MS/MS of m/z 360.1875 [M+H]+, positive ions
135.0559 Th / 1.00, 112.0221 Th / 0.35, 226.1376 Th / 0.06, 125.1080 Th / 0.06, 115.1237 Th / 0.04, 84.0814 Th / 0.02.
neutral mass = 359.1780
candidate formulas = C12H25ClF3N7 (-2.7 ppm), C17H24F3N3O2 (-5.1 ppm), C18H25N5OS (+6.2 ppm); 48 CHNOPSFCl formulas within 10 ppm
formula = C18H25N5OS
smiles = Cc1cc(NC(=O)N2CCC(CN(C)Cc3scnc3C)C2)ccn1
instrument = Bruker timsTOF Pro 2
collision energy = 40 eV
ccs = 265.4
